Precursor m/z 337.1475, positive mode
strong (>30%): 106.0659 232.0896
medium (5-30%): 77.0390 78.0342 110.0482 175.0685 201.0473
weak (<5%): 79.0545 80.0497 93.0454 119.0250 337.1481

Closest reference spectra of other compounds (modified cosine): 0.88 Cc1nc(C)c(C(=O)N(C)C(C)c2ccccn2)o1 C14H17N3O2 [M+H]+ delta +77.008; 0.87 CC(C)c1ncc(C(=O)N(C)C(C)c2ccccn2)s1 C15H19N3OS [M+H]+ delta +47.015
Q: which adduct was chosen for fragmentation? [M+H]+
State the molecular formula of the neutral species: C16H18F2N4O2
What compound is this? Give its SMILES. CC(c1cccnc1)N(C)C(=O)Nc1cccc(OCC(F)F)n1
MS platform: Bruker timsTOF Pro 2
Energy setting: 20/40/60 eV combined
Collision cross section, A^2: 178.5
